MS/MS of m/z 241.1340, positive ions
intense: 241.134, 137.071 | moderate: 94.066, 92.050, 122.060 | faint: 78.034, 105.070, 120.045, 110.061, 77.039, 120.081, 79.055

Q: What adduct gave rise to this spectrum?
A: [M+H]+
Q: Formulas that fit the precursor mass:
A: C7H18ClFN6 (+0.7 ppm), C15H16N2O (+1.9 ppm), C10H16F4N2 (+7.3 ppm), C10H22FO3P (-9.7 ppm); 10 CHNOPSFCl formulas within 10 ppm
Q: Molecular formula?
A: C15H16N2O
Q: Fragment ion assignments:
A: 137.071 C7H9N2O+, 122.060 C7H8NO+, 120.045 C7H6NO+, 105.070 C8H9+, 94.066 C6H8N+, 92.050 C6H6N+, 78.034 C5H4N+
Q: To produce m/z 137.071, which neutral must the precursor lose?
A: C8H8
Q: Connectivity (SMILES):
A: Cc1ccc(C(=O)NC(C)c2ccccc2)cn1
Q: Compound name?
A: 6-methyl-N-(1-phenylethyl)pyridine-3-carboxamide
Q: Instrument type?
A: Bruker timsTOF Pro 2
Q: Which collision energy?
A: stepped 20/40/60 eV
Q: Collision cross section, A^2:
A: 164.1
